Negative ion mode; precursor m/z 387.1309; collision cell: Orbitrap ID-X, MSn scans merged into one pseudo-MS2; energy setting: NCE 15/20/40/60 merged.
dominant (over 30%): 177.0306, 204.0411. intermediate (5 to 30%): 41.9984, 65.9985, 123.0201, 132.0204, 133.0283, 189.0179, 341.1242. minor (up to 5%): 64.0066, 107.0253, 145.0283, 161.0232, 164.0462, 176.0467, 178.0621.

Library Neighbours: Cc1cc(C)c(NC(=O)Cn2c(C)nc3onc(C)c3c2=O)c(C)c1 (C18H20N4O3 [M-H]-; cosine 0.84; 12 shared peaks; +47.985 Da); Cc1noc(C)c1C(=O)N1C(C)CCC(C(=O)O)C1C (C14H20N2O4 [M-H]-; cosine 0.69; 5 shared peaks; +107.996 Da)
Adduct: [M+HCOO]-
Formula: C17H18N4O4
Smiles: CCOc1ccc(NC(=O)Cn2c(C)nc3onc(C)c3c2=O)cc1
Name: 2-{3,6-DIMETHYL-4-OXO-4H,5H-[1,2]OXAZOLO[5,4-D]PYRIMIDIN-5-YL}-N-(4-ETHOXYPHENYL)ACETAMIDE
